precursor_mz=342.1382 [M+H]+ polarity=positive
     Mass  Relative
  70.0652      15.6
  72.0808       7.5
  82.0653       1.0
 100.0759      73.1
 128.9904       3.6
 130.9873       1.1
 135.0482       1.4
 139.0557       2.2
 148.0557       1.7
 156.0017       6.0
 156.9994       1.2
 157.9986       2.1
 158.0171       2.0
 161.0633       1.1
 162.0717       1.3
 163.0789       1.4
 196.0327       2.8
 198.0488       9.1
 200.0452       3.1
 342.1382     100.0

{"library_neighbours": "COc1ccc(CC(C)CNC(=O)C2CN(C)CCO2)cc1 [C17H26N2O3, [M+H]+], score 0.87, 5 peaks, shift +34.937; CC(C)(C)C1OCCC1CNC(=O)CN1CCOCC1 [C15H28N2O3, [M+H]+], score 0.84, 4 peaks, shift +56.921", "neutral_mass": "341.1306", "formula": "C16H21ClFN3O2", "fragments": "198.0488 C10H10ClFN+; 156.0017 C7H4ClFN+; 100.0759 C5H10NO+; 72.0808 C4H10N+; 70.0652 C4H8N+", "groups": "amide, tertiary amine, aniline nitrogen, benzene ring, morpholine, pyrrolidine, aryl fluoride", "smiles": "CN1CCOC(C(=O)NC2CCN(c3ccc(Cl)c(F)c3)C2)C1", "instrument": "Bruker timsTOF Pro 2", "collision_energy": "20/40/60 eV combined", "ccs": "182.2"}
